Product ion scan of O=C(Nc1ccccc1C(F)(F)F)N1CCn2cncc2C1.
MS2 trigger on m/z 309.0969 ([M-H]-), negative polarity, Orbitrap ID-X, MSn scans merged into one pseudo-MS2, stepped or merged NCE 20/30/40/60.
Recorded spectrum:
309.0961; 31 [C14H12F3N4O-] | 186.0169; 10 [C8H3F3NO-] | 160.0377; 100 [C7H5F3N-] |
140.0317; 10 [C7H4F2N-] | 122.0720; 12 [C6H8N3-] | 120.0254; 10 [C7H3FN-] |
100.0193; 18 [C7H2N-] | 80.0379; 5 [C4H4N2-] | 74.0036; 7 [C5N-] |
67.0298; 6 [C3H3N2-] | 50.0035; 5 [C3N-] | 41.9983; 6 [CNO-]
